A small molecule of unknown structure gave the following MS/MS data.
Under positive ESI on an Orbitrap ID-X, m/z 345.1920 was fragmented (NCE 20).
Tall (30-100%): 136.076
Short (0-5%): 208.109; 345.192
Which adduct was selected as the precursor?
[M+H]+
Neutral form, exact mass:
344.1848
What's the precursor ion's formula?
C18H25N4O3+
Anyone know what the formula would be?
C18H24N4O3
2D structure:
CCCn1cccc1C(=O)N1CCC2CCC21c1nnc(COC)o1
